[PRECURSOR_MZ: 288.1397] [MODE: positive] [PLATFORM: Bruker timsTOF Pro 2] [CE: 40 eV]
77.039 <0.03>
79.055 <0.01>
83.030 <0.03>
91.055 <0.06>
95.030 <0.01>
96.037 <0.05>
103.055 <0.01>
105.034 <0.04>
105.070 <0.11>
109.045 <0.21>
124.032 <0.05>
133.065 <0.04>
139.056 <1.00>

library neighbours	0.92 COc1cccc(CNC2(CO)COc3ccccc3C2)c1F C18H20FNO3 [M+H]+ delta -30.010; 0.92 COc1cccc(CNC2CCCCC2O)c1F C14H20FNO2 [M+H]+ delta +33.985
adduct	[M+H]+
formula	C17H18FNO2
fragments	139.056 C8H8FO+; 109.045 C7H6F+; 105.070 C8H9+
smiles	COc1cccc(CNC2COc3ccccc3C2)c1F
